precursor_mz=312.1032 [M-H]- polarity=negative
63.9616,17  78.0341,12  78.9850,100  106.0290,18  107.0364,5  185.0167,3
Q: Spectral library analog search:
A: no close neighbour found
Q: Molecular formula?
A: C13H19N3O4S
Q: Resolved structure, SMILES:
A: CS(=O)(=O)Nc1ccc(OCCNC(=O)N2CCC2)cc1
Q: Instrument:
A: Bruker timsTOF Pro 2
Q: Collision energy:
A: 60 eV
Q: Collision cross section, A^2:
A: 180.3
